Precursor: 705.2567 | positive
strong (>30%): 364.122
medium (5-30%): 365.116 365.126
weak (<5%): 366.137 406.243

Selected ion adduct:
[2M+Na]+
Proposed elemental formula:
C19H17F2N3O
Instrument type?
Bruker timsTOF Pro 2
Collision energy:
40 eV
CCS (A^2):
248.3
